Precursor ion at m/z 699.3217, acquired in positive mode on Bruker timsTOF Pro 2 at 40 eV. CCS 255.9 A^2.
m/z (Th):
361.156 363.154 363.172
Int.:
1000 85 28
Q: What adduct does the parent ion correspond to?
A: [2M+Na]+
Q: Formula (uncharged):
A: C17H26N2O3S
